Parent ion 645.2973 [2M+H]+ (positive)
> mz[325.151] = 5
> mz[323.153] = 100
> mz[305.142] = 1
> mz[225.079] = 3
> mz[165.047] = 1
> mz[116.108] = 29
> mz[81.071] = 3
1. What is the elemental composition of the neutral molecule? C17H23ClN2O2
2. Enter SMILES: O=C(NC1CCC(CO)C1)NC1CC(c2cccc(Cl)c2)C1
3. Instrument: Bruker timsTOF Pro 2
4. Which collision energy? stepped 20/40/60 eV
5. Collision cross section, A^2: 264.6
